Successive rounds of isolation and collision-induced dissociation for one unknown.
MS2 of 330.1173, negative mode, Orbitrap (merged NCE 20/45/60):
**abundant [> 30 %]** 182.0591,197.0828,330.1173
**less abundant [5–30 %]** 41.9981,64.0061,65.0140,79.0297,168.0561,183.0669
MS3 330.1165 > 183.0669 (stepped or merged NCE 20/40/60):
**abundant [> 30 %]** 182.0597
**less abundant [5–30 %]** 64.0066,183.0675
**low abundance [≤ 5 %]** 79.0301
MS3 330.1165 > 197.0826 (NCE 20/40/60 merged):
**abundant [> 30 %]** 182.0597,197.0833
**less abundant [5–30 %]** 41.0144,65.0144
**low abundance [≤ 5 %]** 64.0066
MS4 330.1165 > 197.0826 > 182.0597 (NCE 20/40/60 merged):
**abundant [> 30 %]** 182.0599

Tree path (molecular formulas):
C16H14F2N5O- -(C6H7F2NO)-> C10H7N4-
C16H14F2N5O- -(C5H5F2NO)-> C11H9N4- -(CH3)-> C10H6N4-
Precursor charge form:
[M-H]-
Suggest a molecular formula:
C16H15F2N5O
Predicted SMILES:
Cn1nc(-c2ccccc2)c2c(NC(=O)C3CC3C(F)F)[nH]nc21
